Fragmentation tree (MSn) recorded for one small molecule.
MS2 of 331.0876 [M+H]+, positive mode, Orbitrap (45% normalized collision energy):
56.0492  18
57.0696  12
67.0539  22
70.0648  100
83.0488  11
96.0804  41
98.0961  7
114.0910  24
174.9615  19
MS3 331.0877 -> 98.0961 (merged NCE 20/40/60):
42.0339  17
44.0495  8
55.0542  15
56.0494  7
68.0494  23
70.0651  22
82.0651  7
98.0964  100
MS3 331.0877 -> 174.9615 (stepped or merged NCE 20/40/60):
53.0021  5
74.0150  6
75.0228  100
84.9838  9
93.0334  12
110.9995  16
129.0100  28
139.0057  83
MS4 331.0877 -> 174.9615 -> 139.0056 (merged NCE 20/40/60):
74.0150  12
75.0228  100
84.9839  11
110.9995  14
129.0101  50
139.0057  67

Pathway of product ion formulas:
C14H20ClN2O3S+ -(C8H8ClNO3S)-> C6H12N+
C14H20ClN2O3S+ -(C8H16N2O)-> C6H4ClO2S+
Formula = C14H19ClN2O3S
Smiles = O=S(=O)(NC1CN(C2CCOCC2)C1)c1ccccc1Cl
